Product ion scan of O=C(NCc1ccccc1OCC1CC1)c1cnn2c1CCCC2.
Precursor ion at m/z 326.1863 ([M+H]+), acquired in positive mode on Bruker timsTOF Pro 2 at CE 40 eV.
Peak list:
91.055	7
105.070	5
107.050	13
119.050	7
123.092	7
133.065	9
135.092	4
146.073	3
149.071	100
161.097	3
166.098	21
177.139	4
